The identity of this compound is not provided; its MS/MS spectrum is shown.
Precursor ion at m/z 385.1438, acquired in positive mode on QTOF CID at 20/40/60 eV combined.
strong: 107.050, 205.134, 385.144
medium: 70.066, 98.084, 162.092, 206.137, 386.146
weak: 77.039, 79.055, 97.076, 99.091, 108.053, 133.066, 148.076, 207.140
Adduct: [M+H]+
Formula: C20H21ClN4O2
Name: 3-[(4-{[5-(2-chlorophenyl)-1,3,4-oxadiazol-2-yl]methyl}piperazin-1-yl)methyl]phenol
Smiles: c1(O)cccc(CN2CCN(Cc3nnc(-c4ccccc4Cl)o3)CC2)c1
